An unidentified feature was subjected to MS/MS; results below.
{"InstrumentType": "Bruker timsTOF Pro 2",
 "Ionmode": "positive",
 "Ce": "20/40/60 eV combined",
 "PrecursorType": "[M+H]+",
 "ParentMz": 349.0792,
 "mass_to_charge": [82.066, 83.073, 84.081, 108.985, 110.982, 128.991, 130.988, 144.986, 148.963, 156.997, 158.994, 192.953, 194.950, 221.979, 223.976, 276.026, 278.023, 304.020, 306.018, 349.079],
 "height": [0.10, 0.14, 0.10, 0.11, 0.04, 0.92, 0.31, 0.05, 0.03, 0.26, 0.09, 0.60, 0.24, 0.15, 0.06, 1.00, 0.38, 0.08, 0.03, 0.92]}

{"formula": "C14H18ClFN2O3S", "smiles": "CN(C)C(=O)C1CCCN(S(=O)(=O)c2cccc(Cl)c2F)C1", "name": "1-(3-chloro-2-fluorobenzenesulfonyl)-N,N-dimethylpiperidine-3-carboxamide"}
